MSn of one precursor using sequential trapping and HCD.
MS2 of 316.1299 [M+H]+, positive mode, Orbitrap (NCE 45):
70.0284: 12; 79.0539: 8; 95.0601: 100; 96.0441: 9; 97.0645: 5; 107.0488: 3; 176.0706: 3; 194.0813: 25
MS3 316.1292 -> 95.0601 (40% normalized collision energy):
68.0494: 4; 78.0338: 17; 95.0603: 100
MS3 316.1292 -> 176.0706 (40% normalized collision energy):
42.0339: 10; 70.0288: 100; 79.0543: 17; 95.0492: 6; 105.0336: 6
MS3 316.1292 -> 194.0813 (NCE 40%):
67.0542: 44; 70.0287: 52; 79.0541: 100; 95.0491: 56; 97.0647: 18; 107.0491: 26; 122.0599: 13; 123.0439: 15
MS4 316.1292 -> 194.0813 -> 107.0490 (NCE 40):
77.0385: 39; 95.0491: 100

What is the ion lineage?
C16H18N3O4+ -(C11H11NO4)-> C5H7N2+
C16H18N3O4+ -(C6H8N2O2)-> C10H10NO2+
C16H18N3O4+ -(C6H6N2O)-> C10H12NO3+ -(C3H5NO2)-> C7H7O+
Question: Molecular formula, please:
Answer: C16H17N3O4
Question: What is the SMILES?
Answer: CC(C(=O)Nc1ccncc1)N1C(=O)C2C3CCC(O3)C2C1=O
